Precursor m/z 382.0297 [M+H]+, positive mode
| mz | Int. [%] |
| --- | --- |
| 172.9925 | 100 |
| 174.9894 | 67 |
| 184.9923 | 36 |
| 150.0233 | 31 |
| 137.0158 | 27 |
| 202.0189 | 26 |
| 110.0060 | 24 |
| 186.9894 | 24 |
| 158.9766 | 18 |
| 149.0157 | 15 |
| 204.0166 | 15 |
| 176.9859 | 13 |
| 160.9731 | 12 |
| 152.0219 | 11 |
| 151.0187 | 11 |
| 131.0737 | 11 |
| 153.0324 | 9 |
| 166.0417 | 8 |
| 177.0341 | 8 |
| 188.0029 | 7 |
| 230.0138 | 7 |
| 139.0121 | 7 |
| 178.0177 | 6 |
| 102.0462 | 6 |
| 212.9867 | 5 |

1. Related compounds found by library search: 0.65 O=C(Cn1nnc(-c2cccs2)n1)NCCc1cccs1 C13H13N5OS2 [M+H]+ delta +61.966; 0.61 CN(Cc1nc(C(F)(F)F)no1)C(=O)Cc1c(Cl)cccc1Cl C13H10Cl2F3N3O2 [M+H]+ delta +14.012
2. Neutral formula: C15H13Cl2N5OS
3. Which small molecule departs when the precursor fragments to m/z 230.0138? C5H4N4S
4. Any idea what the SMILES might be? c1(Cl)cc(Cl)ccc1CCNC(=O)Cn1nnc(-c2cccs2)n1
5. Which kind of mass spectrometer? Bruker timsTOF Pro 2
6. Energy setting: 40 eV
7. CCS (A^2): 181.1
